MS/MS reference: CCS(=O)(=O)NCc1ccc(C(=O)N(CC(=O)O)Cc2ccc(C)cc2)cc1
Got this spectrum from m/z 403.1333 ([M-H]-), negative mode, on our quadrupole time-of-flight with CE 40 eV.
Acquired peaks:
low, 0-5% at m/z 198.0596.
mid, 5-30% at m/z 78.9734, 79.9816, 93.0017.
high, 30-100% at m/z 108.0126.
